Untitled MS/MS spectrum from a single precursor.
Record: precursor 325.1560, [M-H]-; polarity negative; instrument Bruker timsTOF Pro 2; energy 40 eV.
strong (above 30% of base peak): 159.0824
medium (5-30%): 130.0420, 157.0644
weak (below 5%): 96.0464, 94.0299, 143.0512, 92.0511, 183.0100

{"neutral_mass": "326.1630", "precursor_ion": "C19H21N2O3-", "fragments": "159.0824 C11H11O-; 157.0644 C11H9O-; 130.0420 C9H6O-; 96.0464 C5H6NO-", "formula": "C19H22N2O3", "rdbe": "10", "groups": "amide, benzene ring", "smiles": "Cc1noc(C)c1CCNC(=O)C1CC12CCOc1ccccc12"}
